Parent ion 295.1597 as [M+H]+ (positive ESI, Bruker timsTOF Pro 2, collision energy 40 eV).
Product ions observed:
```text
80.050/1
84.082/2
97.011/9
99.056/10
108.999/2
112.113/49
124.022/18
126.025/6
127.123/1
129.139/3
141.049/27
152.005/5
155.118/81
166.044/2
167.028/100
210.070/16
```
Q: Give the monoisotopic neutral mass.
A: 294.1514
Q: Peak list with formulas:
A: 210.070 C9H12N3OS+, 167.028 C7H7N2OS+, 155.118 C8H15N2O+, 141.049 C6H9N2S+, 126.025 C5H6N2S+, 124.022 C6H6NS+, 112.113 C7H14N+, 99.056 C4H7N2O+
Q: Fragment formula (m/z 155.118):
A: C8H15N2O+
Q: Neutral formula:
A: C14H22N4OS
Q: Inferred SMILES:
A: CSc1ccc(NC(=O)NCCN2CCCCC2)nc1
